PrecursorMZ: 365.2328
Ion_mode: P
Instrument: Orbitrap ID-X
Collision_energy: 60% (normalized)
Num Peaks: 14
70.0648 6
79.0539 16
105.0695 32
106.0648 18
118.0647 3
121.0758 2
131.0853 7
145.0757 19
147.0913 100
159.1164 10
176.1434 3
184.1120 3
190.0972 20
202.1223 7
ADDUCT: [M+H]+
FORMULA: C22H28N4O
SMILES: C1CCC(Cc2ccc(C)cc2)N1C(=O)NC1CCCc2nc(C)ncc21
